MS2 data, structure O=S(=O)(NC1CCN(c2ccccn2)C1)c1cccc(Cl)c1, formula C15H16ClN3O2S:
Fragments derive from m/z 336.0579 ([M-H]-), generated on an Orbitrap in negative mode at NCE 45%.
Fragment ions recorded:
30-100% | 63.9617,64.9696,107.0606,126.0106,174.9613,189.9721
5-30% | 244.0629,336.0558
